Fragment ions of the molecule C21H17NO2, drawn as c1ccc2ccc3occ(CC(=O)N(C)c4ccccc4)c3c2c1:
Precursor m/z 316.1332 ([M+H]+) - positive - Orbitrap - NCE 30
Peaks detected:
```text
ion 93.057: 2
ion 106.065: 7
ion 108.081: 90
ion 134.060: 47
ion 181.065: 100
ion 316.133: 4
```
